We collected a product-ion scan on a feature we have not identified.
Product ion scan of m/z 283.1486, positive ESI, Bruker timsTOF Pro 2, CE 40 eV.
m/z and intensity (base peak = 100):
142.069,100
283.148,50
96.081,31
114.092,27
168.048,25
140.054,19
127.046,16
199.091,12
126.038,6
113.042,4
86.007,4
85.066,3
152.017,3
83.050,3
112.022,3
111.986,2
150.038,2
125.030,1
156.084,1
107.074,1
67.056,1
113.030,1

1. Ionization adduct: [M+H]+
2. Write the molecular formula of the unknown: C14H22N2O2S
3. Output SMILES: CN(C(=O)c1scnc1C(C)(C)C)C1CCCC1O
4. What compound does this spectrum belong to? 4-tert-butyl-N-[(1R,2R)-2-hydroxycyclopentyl]-N-methyl-1,3-thiazole-5-carboxamide
